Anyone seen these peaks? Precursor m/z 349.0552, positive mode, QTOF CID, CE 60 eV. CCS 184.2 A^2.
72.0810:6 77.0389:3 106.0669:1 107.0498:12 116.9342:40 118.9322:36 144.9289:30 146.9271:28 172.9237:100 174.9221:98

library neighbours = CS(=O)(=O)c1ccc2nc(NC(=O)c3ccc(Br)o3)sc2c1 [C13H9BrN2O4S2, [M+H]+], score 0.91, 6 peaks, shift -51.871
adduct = [M+H]+
formula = C16H17BrN2O2
fragments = 172.9237 C5H2BrO2+, 144.9289 C4H2BrO+, 116.9342 C3H2Br+
smiles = O=C(Nc1ccc(CN2CCCC2)cc1)c1coc(Br)c1
